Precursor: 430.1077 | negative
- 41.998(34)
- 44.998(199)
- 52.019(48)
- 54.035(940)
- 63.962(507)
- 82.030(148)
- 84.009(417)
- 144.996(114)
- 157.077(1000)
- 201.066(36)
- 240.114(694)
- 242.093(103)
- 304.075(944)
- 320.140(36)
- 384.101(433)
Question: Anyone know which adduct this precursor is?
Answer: [M+HCOO]-
Question: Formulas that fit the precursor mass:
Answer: C19H19N3O4S (-0.3 ppm), C18H21ClFNO5 (+0.7 ppm), C19H25ClFNS2 (-1.6 ppm); 72 CHNOPSFCl formulas within 5 ppm
Question: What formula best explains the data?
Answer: C19H19N3O4S
Question: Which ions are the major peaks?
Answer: 304.075 C14H14N3O3S-; 240.114 C14H14N3O-; 157.077 C10H9N2-; 63.962 O2S-; 54.035 C3H4N-
Question: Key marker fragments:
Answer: 41.998 = cyanate
Question: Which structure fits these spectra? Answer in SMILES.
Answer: Cn1nc(-c2ccccc2)cc1C(=O)N1CC(S(=O)(=O)Cc2ccco2)C1
Question: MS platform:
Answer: Orbitrap ID-X, MSn scans merged into one pseudo-MS2
Question: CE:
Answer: stepped or merged NCE 15/20/40/60
